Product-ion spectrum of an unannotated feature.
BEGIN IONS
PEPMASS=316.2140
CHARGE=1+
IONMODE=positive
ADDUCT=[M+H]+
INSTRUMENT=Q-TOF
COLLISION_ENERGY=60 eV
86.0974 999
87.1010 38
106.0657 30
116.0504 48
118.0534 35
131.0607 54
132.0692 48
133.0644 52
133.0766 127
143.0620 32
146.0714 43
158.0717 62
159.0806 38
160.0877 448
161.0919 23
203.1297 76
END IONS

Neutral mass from [M+H]+: 316.2140 - 1.0073 = 315.2067 Da.
Formula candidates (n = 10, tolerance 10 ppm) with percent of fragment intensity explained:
C14H26FN5O2 -1.0 ppm, 54%
C17H25N5O +2.6 ppm, 97%
C15H30N3O2P -2.7 ppm, 52%
C12H25F4N5 +6.7 ppm, 48%
C16H29NO5 +6.8 ppm, 50%
Final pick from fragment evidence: C17H25N5O, at +2.6 ppm, RDBE 8.
Main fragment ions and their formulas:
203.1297 C11H15N4+, loss of C6H11NO
160.0877 C9H10N3+, loss of C8H16N2O
158.0717 C9H8N3+, loss of C8H18N2O
131.0607 C8H7N2+, loss of C9H19N3O
86.0974 C5H12N+, loss of C12H14N4O
Parts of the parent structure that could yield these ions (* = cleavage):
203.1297 *N1CCN(c2cccc3[nH]ncc23)CC1
86.0974 *CN(C)C(C)C
Match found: C17H25N5O / C(C(=O)N1CCN(c2cccc3[nH]ncc23)CC1)N(C)C(C)C
